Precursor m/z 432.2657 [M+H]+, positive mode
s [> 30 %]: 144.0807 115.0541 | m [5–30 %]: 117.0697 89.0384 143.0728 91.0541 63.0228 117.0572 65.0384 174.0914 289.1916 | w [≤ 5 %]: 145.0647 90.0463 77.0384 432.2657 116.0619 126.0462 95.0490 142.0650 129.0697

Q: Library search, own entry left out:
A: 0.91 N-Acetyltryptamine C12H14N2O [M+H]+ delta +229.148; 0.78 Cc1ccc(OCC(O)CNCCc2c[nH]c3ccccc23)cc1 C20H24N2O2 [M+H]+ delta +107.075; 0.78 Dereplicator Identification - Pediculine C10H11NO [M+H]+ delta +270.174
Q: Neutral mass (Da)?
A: 431.2573
Q: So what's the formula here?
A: C27H33N3O2
Q: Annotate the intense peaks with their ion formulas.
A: 144.0807 C10H10N+; 117.0697 C9H9+; 115.0541 C9H7+
Q: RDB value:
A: 13
Q: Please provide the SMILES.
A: CC(C)CCNC(=O)C1(C)CCc2ccccc2C(=O)N1CCc1c[nH]c2ccccc12
Q: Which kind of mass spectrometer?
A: Orbitrap ID-X, MSn scans merged into one pseudo-MS2
Q: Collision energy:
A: NCE 15/20/30/40/60 merged
